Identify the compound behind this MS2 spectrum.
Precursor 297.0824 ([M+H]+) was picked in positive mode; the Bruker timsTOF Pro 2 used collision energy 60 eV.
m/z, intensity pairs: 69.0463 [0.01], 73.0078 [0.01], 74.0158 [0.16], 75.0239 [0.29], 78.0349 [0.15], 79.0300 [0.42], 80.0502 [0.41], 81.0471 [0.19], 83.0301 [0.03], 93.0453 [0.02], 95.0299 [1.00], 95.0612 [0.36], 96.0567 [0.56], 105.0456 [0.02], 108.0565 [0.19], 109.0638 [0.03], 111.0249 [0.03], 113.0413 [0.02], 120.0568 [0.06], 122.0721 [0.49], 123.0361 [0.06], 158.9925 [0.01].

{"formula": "C12H13FN4O2S", "groups": "aniline nitrogen; sulfonamide; benzene ring; pyrimidine; aryl fluoride", "smiles": "O=S(=O)(NCCNc1ncccn1)c1ccccc1F"}
